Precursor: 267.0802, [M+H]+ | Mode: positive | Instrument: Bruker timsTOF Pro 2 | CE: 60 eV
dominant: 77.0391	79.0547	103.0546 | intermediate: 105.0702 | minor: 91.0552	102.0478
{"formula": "C12H14N2O3S", "fragments": "103.0546 C8H7+, 79.0547 C6H7+, 77.0391 C6H5+", "diagnostic_ions": "77.0391 = phenyl", "smiles": "CCc1ccccc1S(=O)(=O)NCc1cocn1", "name": "2-ethyl-N-[(1,3-oxazol-4-yl)methyl]benzene-1-sulfonamide"}
